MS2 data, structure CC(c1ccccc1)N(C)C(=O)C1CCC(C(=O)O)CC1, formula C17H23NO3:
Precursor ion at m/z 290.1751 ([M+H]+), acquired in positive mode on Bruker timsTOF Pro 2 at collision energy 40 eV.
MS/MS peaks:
186.113	124
168.102	72
150.092	33
140.108	43
137.060	66
109.066	71
105.070	999
103.055	93
83.086	23
81.071	137
79.055	125
77.039	78
